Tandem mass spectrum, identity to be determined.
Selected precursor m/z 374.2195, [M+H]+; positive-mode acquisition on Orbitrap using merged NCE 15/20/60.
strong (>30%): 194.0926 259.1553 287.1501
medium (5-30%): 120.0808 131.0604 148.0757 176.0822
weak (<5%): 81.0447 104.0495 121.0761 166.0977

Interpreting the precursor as [M+H]+ gives M = 374.2195 - 1.0073, i.e. 373.2122 Da.
How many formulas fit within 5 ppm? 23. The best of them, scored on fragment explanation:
C19H27N5O3 +2.2 ppm, 100%
C14H28ClN9O +4.5 ppm, 80%
C13H28N9O2P +5.0 ppm, 100%
Coverage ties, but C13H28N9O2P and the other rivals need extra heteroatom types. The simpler C19H27N5O3 is right (+2.2 ppm; RDBE 9).
Fragments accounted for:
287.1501 C15H19N4O2+, loss of morpholine (C4H9NO)
259.1553 C14H19N4O+, loss of C5H9NO2
176.0822 C9H10N3O+, loss of C10H18N2O2
148.0757 C9H10NO+, loss of C10H18N4O2
131.0604 C8H7N2+, loss of C11H21N3O3
120.0808 C8H10N+, loss of C11H18N4O3
Substructures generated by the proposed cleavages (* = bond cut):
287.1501 *C(=O)C1CCCCN1C(=O)c1ccc(N2CCCC2)nn1
259.1553 *C1CCCCN1C(=O)c1ccc(N2CCCC2)nn1
176.0822 *C(=O)c1ccc(N2CCCC2)nn1
The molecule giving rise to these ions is O=C(C1CCCCN1C(=O)c1ccc(N2CCCC2)nn1)N1CCOCC1 (C19H27N5O3).
